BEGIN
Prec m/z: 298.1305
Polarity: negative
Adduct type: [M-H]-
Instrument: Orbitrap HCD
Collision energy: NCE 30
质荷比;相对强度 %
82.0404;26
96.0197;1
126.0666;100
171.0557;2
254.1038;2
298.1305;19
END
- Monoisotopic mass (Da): 299.1382
- Elemental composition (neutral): C15H17N5O2
- Give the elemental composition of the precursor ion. C15H16N5O2-
- Fragment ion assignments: 126.0666 C5H8N3O-; 82.0404 C3H4N3-
- Top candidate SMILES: OC(C)Cc1cn(CCc2nc3ccccc3c(=O)[nH]2)nn1
